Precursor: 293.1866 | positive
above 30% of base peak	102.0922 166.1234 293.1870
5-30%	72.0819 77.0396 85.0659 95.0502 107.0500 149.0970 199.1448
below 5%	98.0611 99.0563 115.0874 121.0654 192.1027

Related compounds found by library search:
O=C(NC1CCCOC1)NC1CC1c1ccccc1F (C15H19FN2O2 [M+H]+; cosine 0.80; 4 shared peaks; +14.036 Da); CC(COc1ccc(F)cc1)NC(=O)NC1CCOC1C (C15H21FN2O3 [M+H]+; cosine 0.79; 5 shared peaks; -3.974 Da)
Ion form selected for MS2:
[M+H]+
What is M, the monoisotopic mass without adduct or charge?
292.1787
Which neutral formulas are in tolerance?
C9H24N8OS (-0.2 ppm), C16H24N2O3 (+2.2 ppm), C15H29ClO3 (-4.1 ppm), C10H25N6O2P (+5.7 ppm), C14H21FN6 (-6.3 ppm); 13 CHNOPSFCl formulas within 10 ppm
Formula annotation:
C16H24N2O3
Main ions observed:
166.1234 C10H16NO+, 107.0500 C7H7O+, 102.0922 C5H12NO+, 85.0659 C5H9O+, 72.0819 C4H10N+
Candidate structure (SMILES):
C(C)(Oc1ccccc1)C(C)NC(=O)NC1(C)CCOC1
Instrument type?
Bruker timsTOF Pro 2
Which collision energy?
20/40/60 eV combined
Collision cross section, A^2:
168.4
